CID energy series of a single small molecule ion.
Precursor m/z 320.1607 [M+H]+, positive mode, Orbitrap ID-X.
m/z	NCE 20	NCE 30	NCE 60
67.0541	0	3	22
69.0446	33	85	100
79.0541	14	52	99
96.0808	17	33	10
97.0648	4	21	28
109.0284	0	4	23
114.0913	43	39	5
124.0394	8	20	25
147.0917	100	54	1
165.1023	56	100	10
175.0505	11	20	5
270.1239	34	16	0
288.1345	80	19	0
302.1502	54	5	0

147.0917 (C9H11N2+) is most intense at low collision energy but is overtaken by 69.0446 (C3H5N2+) at high collision energy.
Fragment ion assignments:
302.1502 C16H20N3O3+, 288.1345 C15H18N3O3+, 270.1239 C15H16N3O2+, 175.0505 C9H7N2O2+, 165.1023 C9H13N2O+, 147.0917 C9H11N2+, 124.0394 C6H6NO2+, 114.0913 C6H12NO+
Neutral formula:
C16H21N3O4
Deduced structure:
COCc1ccoc1C(=O)NC1CC(Cn2cccn2)CC1O
